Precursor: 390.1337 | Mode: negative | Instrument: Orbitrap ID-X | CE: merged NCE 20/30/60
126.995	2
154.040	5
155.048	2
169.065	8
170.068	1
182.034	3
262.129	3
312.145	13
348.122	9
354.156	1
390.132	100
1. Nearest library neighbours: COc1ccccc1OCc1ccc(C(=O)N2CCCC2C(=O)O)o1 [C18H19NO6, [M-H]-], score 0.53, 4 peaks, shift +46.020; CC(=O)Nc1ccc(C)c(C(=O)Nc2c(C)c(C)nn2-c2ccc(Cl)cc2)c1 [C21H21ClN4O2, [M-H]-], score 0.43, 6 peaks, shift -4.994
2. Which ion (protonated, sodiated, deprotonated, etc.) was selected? [M-H]-
3. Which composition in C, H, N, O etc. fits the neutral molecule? C18H22ClN5O3
4. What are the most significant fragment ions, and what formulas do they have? 348.122 C16H19ClN5O2-, 312.145 C16H18N5O2-
5. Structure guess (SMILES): CC(=O)Nc1c(C(=O)N2CCN(CCO)CC2)cnn1-c1ccccc1Cl
